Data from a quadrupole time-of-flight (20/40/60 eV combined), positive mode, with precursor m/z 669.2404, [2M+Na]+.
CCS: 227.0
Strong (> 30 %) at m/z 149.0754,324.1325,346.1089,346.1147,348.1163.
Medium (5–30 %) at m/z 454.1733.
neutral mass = 323.1245
fragments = 149.0754 C10H10F+
formula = C16H16F3N3O
smiles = O=C(c1ccnn1CC(F)F)N1CCCC1c1cccc(F)c1
